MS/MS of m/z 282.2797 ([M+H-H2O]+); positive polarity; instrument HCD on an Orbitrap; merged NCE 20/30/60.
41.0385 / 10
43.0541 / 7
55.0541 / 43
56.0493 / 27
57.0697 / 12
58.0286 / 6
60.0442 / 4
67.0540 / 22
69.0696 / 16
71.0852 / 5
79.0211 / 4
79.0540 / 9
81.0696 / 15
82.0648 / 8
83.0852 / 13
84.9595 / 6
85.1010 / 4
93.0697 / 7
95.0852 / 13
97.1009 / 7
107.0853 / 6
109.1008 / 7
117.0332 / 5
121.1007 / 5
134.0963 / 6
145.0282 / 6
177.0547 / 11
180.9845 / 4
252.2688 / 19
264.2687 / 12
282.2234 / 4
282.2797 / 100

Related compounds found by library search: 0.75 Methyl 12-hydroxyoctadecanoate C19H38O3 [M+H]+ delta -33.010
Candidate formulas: C18H37NO2 (+1.9 ppm)
Which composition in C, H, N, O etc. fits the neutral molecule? C18H37NO2
SMILES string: CCCCCCCCCCCCCC=CC(O)C(N)CO
Common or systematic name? sphingosine
